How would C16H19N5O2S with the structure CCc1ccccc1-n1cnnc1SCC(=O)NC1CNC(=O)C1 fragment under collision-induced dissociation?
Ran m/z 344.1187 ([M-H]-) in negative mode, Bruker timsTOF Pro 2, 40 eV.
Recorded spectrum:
strong (>30%): 98.9901 172.0883 204.0600
medium (5-30%): 145.0777
weak (<5%): 72.9744 82.0293 125.0351 137.0424 187.0946 187.0982
